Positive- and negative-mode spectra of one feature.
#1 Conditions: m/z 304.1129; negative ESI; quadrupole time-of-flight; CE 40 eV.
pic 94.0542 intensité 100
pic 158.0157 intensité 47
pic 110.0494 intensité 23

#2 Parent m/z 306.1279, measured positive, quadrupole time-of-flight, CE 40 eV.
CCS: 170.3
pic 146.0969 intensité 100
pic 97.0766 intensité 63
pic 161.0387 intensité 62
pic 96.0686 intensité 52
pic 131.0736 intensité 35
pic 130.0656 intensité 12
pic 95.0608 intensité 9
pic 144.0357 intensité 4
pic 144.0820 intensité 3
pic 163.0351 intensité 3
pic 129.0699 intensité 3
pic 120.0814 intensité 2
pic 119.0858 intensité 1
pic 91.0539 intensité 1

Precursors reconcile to 305.1202 from 304.1129 as [M-H]-; 305.1206 from 306.1279 as [M+H]+.
{"formula": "C15H19N3O2S", "fragments": "from the [M+H]+ precursor, 146.0969 C10H12N+, 131.0736 C9H9N+, 130.0656 C9H8N+, 97.0766 C5H9N2+, 96.0686 C5H8N2+", "smiles": "Cc1ccc2c(c1)CCCN2S(=O)(=O)c1c(C)n[nH]c1C"}
